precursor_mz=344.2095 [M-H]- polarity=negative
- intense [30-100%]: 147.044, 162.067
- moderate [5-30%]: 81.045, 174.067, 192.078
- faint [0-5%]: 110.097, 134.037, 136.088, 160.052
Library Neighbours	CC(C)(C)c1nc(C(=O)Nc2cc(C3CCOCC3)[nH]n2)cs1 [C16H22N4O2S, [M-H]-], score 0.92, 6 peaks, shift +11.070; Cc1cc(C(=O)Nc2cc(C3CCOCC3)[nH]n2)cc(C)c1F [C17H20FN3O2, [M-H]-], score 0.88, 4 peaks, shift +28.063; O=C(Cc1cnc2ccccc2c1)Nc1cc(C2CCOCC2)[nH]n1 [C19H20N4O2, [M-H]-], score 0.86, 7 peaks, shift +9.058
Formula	C18H27N5O2
Fragments	192.078 C9H10N3O2-, 174.067 C9H8N3O-, 162.067 C8H8N3O-, 81.045 C4H5N2-
Smiles	Cc1cc(C(=O)Nc2cc(C3CCOCC3)[nH]n2)n(C(CC)CC)n1
Instrument	Bruker timsTOF Pro 2
Collision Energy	60 eV
Ccs	196.2
